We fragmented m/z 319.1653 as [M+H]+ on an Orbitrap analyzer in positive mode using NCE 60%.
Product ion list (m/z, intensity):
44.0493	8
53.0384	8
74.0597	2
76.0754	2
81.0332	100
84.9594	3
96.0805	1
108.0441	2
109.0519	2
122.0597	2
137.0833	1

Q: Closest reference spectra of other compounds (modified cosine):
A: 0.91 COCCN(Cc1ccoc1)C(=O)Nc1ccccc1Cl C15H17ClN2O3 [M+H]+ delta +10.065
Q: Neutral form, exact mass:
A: 318.1580
Q: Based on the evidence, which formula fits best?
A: C17H22N2O4
Q: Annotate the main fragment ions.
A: 81.0332 C5H5O+; 53.0384 C4H5+; 44.0493 C2H6N+
Q: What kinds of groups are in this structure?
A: methoxy, urea, benzene ring, furan
Q: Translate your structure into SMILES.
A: CCOc1ccc(NC(=O)N(CCOC)Cc2ccoc2)cc1
